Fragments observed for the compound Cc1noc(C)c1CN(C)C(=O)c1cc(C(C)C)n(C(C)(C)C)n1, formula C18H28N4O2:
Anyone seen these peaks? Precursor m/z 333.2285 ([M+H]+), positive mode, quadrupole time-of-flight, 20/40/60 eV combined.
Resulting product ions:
• 68.050	14 <C4H6N+>
• 110.060	29 <C6H8NO+>
• 122.048	4 <C6H6N2O+>
• 137.072	100 <C7H9N2O+>
• 150.103	2 <C8H12N3+>
• 168.114	84 <C8H14N3O+>
• 180.114	4 <C9H14N3O+>
• 224.176	30 <C12H22N3O+>
• 277.166	2 <C14H21N4O2+>
